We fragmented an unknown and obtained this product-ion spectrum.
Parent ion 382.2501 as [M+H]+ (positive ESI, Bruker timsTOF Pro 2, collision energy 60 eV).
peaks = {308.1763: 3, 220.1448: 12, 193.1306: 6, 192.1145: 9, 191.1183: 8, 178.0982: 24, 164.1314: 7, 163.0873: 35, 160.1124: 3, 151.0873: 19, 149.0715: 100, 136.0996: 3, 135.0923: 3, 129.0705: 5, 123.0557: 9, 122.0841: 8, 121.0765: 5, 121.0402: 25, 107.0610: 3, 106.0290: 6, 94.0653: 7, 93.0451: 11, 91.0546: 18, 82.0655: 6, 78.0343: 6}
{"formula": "C23H31N3O2", "smiles": "CCCN(CC)c1ccc(C(=O)N2CCCC(CO)(c3ccccc3)C2)cn1"}
